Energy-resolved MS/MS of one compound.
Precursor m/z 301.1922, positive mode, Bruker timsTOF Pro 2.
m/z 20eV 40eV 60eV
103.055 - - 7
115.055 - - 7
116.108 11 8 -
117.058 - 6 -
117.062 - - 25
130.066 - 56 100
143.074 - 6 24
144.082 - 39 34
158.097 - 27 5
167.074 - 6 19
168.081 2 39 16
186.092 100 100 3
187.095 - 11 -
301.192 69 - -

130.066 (C9H8N+) becomes the base peak at high energy, while 186.092 (C12H12NO+) holds that role at low energy.
1. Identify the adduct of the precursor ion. [M+H]+
2. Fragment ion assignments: 186.092 C12H12NO+, 168.081 C12H10N+, 167.074 C12H9N+, 158.097 C11H12N+, 144.082 C10H10N+, 143.074 C10H9N+, 130.066 C9H8N+, 116.108 C6H14NO+
3. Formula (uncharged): C18H24N2O2
4. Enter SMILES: O=C(CCCc1c[nH]c2ccccc12)NCC1CCCOC1
